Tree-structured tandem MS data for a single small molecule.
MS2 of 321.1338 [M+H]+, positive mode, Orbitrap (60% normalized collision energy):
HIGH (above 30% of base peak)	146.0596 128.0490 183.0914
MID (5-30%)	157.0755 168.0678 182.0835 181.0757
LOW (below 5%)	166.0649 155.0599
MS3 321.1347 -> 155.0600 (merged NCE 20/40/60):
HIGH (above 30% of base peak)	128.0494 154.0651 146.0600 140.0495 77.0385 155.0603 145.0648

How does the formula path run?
C18H17N4O2+ -(C8H10N2O2)-> C10H7N2+
{"formula": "C18H16N4O2", "smiles": "c1cccc2ccc(N3CC(Oc4ccnc(C(N)=O)c4)C3)nc12"}
